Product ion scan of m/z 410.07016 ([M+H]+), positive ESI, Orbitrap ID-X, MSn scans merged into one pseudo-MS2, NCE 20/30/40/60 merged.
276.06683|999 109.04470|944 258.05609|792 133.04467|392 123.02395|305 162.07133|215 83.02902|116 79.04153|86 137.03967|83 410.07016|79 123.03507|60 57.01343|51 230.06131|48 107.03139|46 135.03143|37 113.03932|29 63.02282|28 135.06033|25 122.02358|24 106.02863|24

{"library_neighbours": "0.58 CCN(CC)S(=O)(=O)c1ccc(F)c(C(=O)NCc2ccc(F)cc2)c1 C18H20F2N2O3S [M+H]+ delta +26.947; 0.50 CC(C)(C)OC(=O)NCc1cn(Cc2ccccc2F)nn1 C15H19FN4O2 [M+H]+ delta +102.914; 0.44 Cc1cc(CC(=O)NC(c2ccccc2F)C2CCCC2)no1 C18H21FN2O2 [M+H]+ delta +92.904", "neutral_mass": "409.0629", "candidate_formulas": "C21H13ClFN3O3 (-0.2 ppm), C10H17F6NO7S (-0.3 ppm), C11H13F6N5O3S (-3.5 ppm); 112 CHNOPSFCl formulas within 5 ppm", "formula": "C21H13ClFN3O3", "fragments": "230.06131 C13H9FNO2+; 137.03967 C8H6FO+; 123.02395 C7H4FO+; 109.04470 C7H6F+; 79.04153 C5H5N+", "smiles": "O=C(Cn1cccc(-c2nc(-c3ccccc3Cl)no2)c1=O)c1ccc(F)cc1"}
